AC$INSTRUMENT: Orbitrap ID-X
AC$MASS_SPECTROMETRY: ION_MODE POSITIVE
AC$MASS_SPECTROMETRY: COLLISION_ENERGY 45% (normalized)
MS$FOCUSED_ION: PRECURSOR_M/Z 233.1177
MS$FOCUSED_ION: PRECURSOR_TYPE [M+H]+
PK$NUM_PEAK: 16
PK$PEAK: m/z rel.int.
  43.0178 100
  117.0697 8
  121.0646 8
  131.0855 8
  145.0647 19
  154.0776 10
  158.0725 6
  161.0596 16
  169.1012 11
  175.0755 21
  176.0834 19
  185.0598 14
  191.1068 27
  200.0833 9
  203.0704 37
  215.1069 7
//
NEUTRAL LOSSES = C4H8O2 (C4H8O2) to 145.0647
FORMULA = C14H16O3
NAME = Encecalin
SMILES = COc1cc2c(cc1C(C)=O)C=CC(C)(C)O2
